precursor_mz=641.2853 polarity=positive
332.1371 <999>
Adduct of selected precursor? [2M+Na]+
What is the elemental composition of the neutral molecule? C18H19N3O2
Assigned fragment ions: 332.1371 C18H19N3NaO2+
Instrument: Bruker timsTOF Pro 2
Energy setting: 20 eV
Collision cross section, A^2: 250.7
